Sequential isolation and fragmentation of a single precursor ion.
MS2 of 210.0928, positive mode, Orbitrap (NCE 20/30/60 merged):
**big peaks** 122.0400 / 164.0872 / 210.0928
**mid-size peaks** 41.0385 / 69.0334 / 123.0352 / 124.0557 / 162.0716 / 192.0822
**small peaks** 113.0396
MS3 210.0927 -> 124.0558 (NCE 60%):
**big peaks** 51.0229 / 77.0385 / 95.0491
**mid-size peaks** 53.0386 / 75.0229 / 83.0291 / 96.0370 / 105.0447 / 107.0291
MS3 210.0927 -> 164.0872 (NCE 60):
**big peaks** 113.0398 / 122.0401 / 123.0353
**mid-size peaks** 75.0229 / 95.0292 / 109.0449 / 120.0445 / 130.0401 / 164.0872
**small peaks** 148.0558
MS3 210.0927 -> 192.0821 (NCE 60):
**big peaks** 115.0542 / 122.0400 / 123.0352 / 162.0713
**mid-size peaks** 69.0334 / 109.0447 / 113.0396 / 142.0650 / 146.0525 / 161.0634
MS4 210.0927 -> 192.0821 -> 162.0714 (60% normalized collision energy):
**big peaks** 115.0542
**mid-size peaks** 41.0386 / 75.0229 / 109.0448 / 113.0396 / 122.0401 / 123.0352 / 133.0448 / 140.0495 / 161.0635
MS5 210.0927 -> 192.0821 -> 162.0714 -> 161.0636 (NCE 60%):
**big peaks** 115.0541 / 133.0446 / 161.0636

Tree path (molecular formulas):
C11H13FNO2+ -(C4H6O2)-> C7H7FN+
C11H13FNO2+ -(CH2O2)-> C10H11FN+
C11H13FNO2+ -(H2O)-> C11H11FNO+ -(CH2O)-> C10H9FN+ -(H)-> C10H8FN+
ADDUCT	[M+H]+
FORMULA	C11H12FNO2
SMILES	O=C(O)C1CCN(c2ccccc2F)C1
NAME	1-(2-fluorophenyl)pyrrolidine-3-carboxylic acid
